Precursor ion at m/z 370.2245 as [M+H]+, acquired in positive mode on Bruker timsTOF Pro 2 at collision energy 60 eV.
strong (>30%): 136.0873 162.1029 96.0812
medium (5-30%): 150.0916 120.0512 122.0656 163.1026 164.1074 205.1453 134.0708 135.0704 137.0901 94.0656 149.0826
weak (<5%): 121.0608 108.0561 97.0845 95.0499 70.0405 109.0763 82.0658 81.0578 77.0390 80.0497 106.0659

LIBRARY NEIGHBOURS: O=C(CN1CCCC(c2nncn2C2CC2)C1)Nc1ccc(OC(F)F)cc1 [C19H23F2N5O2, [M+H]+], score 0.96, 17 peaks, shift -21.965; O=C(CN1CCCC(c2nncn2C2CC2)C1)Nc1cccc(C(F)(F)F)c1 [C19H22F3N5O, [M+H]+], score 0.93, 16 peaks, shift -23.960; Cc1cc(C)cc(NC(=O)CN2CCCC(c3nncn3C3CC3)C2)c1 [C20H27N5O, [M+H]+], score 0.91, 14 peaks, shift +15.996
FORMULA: C20H27N5O2
FRAGMENTS: 205.1453 C11H17N4+; 162.1029 C9H12N3+; 150.0916 C9H12NO+; 149.0826 C7H9N4+; 136.0873 C7H10N3+; 134.0708 C7H8N3+; 96.0812 C6H10N+; 94.0656 C6H8N+
NAME: 2-[3-(4-cyclopropyl-4H-1,2,4-triazol-3-yl)piperidin-1-yl]-N-(2-ethoxyphenyl)acetamide
SMILES: CCOc1ccccc1NC(=O)CN1CCCC(c2nncn2C2CC2)C1
